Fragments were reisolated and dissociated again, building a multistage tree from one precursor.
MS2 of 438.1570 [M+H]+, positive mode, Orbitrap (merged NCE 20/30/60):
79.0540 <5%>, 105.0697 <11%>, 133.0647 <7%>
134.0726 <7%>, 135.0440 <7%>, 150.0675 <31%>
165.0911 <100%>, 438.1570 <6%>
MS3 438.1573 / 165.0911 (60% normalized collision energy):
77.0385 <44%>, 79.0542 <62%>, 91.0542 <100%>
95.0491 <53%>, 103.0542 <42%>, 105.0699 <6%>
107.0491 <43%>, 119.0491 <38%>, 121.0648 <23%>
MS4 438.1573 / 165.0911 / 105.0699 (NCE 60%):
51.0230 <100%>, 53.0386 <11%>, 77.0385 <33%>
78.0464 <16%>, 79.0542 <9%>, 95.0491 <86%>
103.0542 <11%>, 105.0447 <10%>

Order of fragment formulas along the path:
C22H21FN5O4+, minus C12H8FN5O2 gives C10H13O2+, minus C2H4O2 gives C8H9+
What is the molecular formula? C22H20FN5O4
Top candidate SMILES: COc1ccc(CCNc2ncc3c(=O)n(-c4cccc(F)c4)c(=O)[nH]c3n2)cc1OC
